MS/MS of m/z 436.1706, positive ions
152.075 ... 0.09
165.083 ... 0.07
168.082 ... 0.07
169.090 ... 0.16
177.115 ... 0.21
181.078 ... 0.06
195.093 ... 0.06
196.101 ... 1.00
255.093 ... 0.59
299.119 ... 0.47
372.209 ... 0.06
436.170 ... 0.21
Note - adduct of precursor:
[M+H]+
What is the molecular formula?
C21H26FN3O4S
What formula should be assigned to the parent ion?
C21H27FN3O4S+
Annotate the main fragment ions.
177.115 C11H15NO+; 168.082 C9H11FNO+; 165.083 C9H10FN2+
Loss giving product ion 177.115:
C10H12FN2O3S
What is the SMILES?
CCN(CC)C(=O)c1ccc(S(=O)(=O)Nc2cc(F)cc(N3CCOCC3)c2)cc1
MS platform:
Bruker timsTOF Pro 2
Energy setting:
40 eV
Collision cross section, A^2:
195.4
